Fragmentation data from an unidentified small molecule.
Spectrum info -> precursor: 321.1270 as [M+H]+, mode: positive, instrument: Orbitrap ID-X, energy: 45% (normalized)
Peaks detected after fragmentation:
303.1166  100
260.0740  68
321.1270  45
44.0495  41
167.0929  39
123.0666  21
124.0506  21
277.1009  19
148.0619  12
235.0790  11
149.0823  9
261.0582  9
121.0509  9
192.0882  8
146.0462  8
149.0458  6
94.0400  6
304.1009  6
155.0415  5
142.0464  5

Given [M+H]+, one obtains M = 321.1270 - 1.0073 = 320.1197 Da.
Of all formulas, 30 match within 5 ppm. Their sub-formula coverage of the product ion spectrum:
C14H14F2N6O 0.0 ppm, 100%
C9H20N8OS2 -1.3 ppm, 73%
C10H21N6O2PS +4.0 ppm, 67%
Chosen: C14H14F2N6O. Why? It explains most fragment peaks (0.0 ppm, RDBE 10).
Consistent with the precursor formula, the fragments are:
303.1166 C14H13F2N6+, loss of water (H2O)
277.1009 C12H11F2N6+, loss of C2H4O
260.0740 C12H8F2N5+, loss of C2H7NO
148.0619 C6H6N5+, loss of C8H9F2NO
44.0495 C2H6N+, loss of C12H9F2N5O
What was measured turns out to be Cn1ncc2c(NCCO)nc(Nc3ccc(F)c(F)c3)nc21, i.e. C14H14F2N6O.
